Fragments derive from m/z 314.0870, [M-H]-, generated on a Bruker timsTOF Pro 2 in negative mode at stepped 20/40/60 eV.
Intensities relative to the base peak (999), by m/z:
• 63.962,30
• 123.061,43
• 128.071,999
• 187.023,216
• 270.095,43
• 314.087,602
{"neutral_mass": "315.0941", "precursor_ion": "C14H17FNO4S-", "fragments": "270.095 C13H17FNO2S-, 187.023 C8H8FO2S-, 128.071 C6H10NO2-, 123.061 C8H8F-, 63.962 O2S-", "neutral_losses": "CO2 (carbon dioxide) to 270.095", "formula": "C14H18FNO4S", "rdbe": "6", "groups": "carboxylic acid, sulfonamide, benzene ring, piperidine, aryl fluoride", "smiles": "Cc1ccc(CS(=O)(=O)N2CCCCC2C(=O)O)c(F)c1"}
